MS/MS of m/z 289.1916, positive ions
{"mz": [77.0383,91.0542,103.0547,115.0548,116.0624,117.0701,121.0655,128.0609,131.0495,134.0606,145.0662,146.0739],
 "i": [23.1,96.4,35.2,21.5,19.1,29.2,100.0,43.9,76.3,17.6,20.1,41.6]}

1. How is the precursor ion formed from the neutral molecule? [M+H]+
2. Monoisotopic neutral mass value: 288.1838
3. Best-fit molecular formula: C17H24N2O2
4. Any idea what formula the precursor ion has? C17H25N2O2+
5. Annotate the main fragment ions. 146.0739 C10H10O+; 131.0495 C9H7O+; 128.0609 C10H8+; 121.0655 C8H9O+; 117.0701 C9H9+; 103.0547 C8H7+; 91.0542 C7H7+; 77.0383 C6H5+
6. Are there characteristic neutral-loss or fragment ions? 91.0542 = benzyl/tropylium; 77.0383 = phenyl
7. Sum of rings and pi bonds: 7
8. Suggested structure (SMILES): COc1ccc(C(NC(=O)NC2(C)CCC2)C2CC2)cc1
9. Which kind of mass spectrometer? Bruker timsTOF Pro 2
10. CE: 60 eV
